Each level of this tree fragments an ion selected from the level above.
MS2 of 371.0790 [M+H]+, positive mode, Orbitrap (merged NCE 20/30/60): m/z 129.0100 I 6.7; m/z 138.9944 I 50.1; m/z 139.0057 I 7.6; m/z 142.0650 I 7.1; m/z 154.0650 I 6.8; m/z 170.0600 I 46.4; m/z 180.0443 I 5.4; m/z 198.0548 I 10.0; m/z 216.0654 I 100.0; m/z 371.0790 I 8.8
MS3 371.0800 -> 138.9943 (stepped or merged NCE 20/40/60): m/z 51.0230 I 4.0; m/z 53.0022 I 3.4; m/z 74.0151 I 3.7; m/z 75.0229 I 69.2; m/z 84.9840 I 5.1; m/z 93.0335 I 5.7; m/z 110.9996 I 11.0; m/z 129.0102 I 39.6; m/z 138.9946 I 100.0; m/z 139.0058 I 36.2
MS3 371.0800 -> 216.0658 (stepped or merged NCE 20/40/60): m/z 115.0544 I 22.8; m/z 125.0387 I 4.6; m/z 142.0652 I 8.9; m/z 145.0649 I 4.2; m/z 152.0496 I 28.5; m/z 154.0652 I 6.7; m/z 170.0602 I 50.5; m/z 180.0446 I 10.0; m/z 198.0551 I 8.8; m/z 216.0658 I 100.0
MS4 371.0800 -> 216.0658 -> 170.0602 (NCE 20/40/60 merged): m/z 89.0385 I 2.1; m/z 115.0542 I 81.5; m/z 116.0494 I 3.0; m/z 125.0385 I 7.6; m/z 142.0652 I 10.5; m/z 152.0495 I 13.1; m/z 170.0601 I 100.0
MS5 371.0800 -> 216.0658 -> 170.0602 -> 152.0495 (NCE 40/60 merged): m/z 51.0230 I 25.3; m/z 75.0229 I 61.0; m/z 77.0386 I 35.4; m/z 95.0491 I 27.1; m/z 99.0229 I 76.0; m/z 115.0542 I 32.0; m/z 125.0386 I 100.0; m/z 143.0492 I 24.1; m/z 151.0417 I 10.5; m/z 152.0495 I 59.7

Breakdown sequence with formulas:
C19H16ClN2O4+ -(C12H12N2O3)-> C7H4ClO+
C19H16ClN2O4+ -(C7H6ClNO)-> C12H10NO3+ -(CH2O2)-> C11H8NO+ -(H2O)-> C11H6N+
Based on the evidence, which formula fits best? C19H15ClN2O4
Can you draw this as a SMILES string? O=C(NC(Cc1cc(=O)[nH]c2ccccc12)C(=O)O)c1ccc(Cl)cc1
Compound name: rebamipide
